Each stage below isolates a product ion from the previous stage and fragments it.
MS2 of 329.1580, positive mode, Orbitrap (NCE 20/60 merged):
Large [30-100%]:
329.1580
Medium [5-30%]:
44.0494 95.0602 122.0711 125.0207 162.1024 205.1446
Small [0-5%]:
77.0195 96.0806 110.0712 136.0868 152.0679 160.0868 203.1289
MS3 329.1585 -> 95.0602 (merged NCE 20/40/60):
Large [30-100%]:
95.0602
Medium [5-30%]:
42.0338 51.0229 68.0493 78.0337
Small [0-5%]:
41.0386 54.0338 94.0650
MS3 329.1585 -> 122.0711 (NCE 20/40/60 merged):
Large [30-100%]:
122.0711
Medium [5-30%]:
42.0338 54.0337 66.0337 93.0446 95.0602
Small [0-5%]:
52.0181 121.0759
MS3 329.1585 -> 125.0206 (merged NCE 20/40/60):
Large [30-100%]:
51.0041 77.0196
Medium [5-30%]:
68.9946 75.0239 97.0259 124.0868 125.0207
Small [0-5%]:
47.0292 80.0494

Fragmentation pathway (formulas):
C15H20F3N4O+ -(C10H13F3N2O)-> C5H7N2+
C15H20F3N4O+ -(C9H12F3NO)-> C6H8N3+
C15H20F3N4O+ -(C11H16N4)-> C4H4F3O+
Q: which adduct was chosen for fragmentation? [M+H]+
Anyone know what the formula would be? C15H19F3N4O
Proposed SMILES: Cc1cc(N2CC3CN(C(=O)CCC(F)(F)F)CC3C2)ncn1
